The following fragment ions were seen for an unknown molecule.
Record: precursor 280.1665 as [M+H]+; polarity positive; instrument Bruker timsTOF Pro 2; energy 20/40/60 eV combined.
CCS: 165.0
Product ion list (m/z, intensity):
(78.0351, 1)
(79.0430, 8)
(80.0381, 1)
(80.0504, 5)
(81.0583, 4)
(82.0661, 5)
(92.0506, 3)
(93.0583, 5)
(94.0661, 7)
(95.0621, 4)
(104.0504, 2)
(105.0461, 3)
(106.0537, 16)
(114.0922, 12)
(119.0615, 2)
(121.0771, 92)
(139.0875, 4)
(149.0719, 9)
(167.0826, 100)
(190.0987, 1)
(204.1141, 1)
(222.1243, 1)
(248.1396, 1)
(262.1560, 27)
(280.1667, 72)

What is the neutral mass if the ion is [M+H]+? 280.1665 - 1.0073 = 279.1592 Da.
For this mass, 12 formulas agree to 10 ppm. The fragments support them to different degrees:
C14H21N3O3 +3.3 ppm, 96%
C12H18FN7 -5.5 ppm, 47%
C9H22ClN7O +6.4 ppm, 48%
C8H22N7O2P +7.0 ppm, 32%
C9H19F2N7O -9.6 ppm, 23%
Fragment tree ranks C14H21N3O3 first (+3.3 ppm, RDBE 6).
Top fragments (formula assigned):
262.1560 C14H20N3O2+, loss of water (H2O)
149.0719 C8H9N2O+, loss of C6H13NO2
121.0771 C7H9N2+, loss of C7H13NO3
114.0922 C6H12NO+, loss of C8H10N2O2
106.0537 C6H6N2+, loss of C8H16NO3
94.0661 C6H8N+, loss of C8H14N2O3
79.0430 C5H5N+, loss of C9H17N2O3
This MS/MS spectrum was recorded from COC1CC(CO)N(C(=O)c2cc(N(C)C)ccn2)C1, which has the formula C14H21N3O3.
